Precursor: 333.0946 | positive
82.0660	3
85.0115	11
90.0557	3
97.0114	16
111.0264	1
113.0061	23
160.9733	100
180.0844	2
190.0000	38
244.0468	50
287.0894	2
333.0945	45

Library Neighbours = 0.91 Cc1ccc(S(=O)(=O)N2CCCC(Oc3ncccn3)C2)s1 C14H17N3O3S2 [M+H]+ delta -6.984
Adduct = [M+H]+
Formula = C13H20N2O4S2
Fragments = 244.0468 C10H14NO2S2+; 190.0000 C6H8NO2S2+; 160.9733 C5H5O2S2+; 97.0114 C5H5S+; 90.0557 C3H8NO2+; 85.0115 C4H5S+
Smiles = C1CN(S(=O)(=O)c2sccc2C)CCC1N(C)CC(=O)O
Instrument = Bruker timsTOF Pro 2
Collision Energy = stepped 20/40/60 eV
Ccs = 170.3
